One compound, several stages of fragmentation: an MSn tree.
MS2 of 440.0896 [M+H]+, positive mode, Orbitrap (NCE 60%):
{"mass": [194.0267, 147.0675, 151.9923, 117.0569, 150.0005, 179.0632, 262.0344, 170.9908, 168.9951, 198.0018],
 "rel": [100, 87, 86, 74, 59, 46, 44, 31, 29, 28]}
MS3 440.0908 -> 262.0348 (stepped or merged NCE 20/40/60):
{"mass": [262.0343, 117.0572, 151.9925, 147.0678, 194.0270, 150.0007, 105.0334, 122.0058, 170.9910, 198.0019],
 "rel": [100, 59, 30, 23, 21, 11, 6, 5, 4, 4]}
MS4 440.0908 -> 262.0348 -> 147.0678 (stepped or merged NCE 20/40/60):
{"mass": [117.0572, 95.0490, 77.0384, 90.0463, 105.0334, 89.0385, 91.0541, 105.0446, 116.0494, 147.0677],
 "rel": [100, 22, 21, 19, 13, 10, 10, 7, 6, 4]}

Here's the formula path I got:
C19H20F2N3O3S2+ -(C9H10N2S)-> C10H10F2NO3S+ -(CHF2O2S)-> C9H9NO+
1. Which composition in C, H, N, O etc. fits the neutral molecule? C19H19F2N3O3S2
2. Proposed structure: Cc1nn(CCNC(=O)c2ccccc2S(=O)(=O)C(F)F)c(C)c1-c1ccsc1
